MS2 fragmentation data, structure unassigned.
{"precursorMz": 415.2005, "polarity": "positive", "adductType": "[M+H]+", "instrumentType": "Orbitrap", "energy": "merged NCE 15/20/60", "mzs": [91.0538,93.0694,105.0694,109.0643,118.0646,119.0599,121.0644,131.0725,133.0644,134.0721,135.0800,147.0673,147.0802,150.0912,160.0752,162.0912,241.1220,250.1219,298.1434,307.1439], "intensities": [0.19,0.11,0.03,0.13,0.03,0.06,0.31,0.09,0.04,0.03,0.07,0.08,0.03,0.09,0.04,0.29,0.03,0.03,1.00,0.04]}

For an [M+H]+ ion, the uncharged species has mass 415.2005 - 1.0073 = 414.1932 Da.
Candidates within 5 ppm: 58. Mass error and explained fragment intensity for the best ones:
C20H27N6O2P -0.2 ppm, 63%
C16H24F2N8O3 -1.7 ppm, 100%
C26H26N2O3 -2.7 ppm, 100%
C17H28FN6O3P -3.0 ppm, 100%
Parsimony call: C26H26N2O3 (-2.7 ppm, RDBE 15) beats C16H24F2N8O3, which covers the fragments equally but needs more heteroatom kinds.
Interpreting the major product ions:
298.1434 C18H20NO3+, loss of C8H7N
162.0912 C10H12NO+, loss of C16H15NO2
150.0912 C9H12NO+, loss of C17H15NO2
147.0673 C9H9NO+, loss of C17H18NO2
131.0725 C9H9N+, loss of C17H18NO3
121.0644 C8H9O+, loss of C18H18N2O2
109.0643 C7H9O+, loss of C19H18N2O2
93.0694 C7H9+, loss of C19H18N2O3
91.0538 C7H7+, loss of C19H20N2O3; benzyl/tropylium
Substructure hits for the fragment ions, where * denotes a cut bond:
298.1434 *C(CNC(=O)COc1cccc(C)c1)c1ccc(OC)cc1
150.0912 *NCC(*)c1ccc(OC)cc1
147.0673 *NCC(*)c1ccc(OC)cc1
131.0725 *C(*)c1c[nH]c2ccccc12
The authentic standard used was N-[2-(1H-indol-3-yl)-2-(4-methoxyphenyl)ethyl]-2-(3-methylphenoxy)acetamide, C26H26N2O3, SMILES c1cc(C)cc(OCC(=O)NCC(c2ccc(OC)cc2)c2c[nH]c3ccccc23)c1.
